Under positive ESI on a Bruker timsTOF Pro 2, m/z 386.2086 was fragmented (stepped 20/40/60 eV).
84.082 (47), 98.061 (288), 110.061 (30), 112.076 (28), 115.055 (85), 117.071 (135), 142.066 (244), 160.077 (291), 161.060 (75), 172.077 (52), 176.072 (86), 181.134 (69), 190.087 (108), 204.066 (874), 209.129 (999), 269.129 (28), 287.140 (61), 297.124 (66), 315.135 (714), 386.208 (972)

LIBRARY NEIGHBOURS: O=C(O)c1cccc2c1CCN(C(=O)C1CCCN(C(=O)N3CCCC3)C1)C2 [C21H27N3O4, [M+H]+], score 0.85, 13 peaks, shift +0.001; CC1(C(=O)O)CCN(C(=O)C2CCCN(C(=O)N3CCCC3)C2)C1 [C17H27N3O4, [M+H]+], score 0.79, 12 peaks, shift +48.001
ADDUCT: [M+H]+
CANDIDATE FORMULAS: C11H28FN9O3S (-1.7 ppm), C21H27N3O4 (+3.0 ppm), C13H26F3N7O3 (-9.3 ppm); 60 CHNOPSFCl formulas within 10 ppm
FORMULA: C21H27N3O4
FRAGMENTS: 315.135 C17H19N2O4+; 209.129 C11H17N2O2+; 204.066 C11H10NO3+; 190.087 C11H12NO2+; 160.077 C10H10NO+; 142.066 C10H8N+; 117.071 C9H9+; 98.061 C5H8NO+
SMILES: c12c(cccc1C(=O)O)CCN(C(=O)C1CCCN(C(=O)N3CCCC3)C1)C2
NAME: 2-[1-(pyrrolidine-1-carbonyl)piperidine-3-carbonyl]-1,2,3,4-tetrahydroisoquinoline-8-carboxylic acid
